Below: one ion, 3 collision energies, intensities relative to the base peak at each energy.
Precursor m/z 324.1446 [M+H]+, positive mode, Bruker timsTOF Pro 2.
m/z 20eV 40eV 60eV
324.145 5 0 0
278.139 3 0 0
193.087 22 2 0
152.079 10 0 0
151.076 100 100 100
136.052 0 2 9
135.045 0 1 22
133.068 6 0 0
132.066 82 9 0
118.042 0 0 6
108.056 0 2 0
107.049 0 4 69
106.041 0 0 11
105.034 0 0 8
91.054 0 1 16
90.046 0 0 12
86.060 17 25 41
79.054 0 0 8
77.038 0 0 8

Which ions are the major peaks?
193.087 C11H13O3+; 151.076 C9H11O2+; 135.045 C8H7O2+; 132.066 C5H10NO3+; 107.049 C7H7O+; 106.041 C7H6O+; 91.054 C7H7+; 90.046 C7H6+
Chemical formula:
C16H21NO6
Title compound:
4-[3-(3,4-dimethoxyphenyl)propanoyl]morpholine-3-carboxylic acid
Suggested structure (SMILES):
COc1ccc(CCC(=O)N2CCOCC2C(=O)O)cc1OC
